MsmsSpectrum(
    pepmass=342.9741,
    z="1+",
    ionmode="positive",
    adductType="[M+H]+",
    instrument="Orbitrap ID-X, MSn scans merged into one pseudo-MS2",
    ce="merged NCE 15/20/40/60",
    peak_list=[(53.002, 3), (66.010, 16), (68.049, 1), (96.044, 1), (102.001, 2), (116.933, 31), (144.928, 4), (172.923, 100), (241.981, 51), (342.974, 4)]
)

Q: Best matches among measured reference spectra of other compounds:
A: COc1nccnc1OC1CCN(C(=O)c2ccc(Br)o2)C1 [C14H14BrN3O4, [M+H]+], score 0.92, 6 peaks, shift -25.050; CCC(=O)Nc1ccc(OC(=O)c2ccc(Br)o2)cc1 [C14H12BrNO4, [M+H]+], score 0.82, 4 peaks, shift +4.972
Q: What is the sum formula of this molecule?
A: C12H11BrN2O3S
Q: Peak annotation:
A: 241.981 C9H9BrNO2+, 172.923 C5H2BrO2+, 116.933 C3H2Br+
Q: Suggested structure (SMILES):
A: O=C(c1ccc(Br)o1)N1CCC(Oc2nccs2)C1
